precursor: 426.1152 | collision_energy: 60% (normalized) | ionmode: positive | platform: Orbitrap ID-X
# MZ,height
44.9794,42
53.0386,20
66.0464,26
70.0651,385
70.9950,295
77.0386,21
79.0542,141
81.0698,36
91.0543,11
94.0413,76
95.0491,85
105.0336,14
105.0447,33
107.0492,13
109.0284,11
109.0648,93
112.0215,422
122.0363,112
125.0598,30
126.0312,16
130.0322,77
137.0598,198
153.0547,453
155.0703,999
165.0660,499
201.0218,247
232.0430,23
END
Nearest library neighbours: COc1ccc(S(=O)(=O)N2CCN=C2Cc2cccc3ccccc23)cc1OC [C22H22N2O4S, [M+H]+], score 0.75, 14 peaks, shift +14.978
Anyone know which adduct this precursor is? [M+H]+
Calc. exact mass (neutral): 425.1079
Which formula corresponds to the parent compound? C18H23N3O5S2
Major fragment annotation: 201.0218 C8H9O4S+; 137.0598 C8H9O2+; 122.0363 C7H6O2+; 112.0215 C5H6NS+; 109.0648 C7H9O+; 95.0491 C6H7O+; 79.0542 C6H7+; 70.0651 C4H8N+
Assigned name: 1-[(3,4-DIMETHOXYPHENYL)SULFONYL]-N-[(2-METHYL-1,3-THIAZOL-4-YL)METHYL]PROLINAMIDE
Assigned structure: N1(S(=O)(=O)c2ccc(OC)c(OC)c2)CCCC1C(=O)NCc1csc(C)n1
